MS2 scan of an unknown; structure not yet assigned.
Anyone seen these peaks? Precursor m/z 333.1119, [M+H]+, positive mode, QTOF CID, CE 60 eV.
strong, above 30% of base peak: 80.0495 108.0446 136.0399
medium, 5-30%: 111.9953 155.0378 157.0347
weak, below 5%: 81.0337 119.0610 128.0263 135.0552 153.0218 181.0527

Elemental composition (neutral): C16H17ClN4O2. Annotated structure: n1cc(Cl)ccc1N1CCN(C(=O)c2ccc(C)[nH]c2=O)CC1.
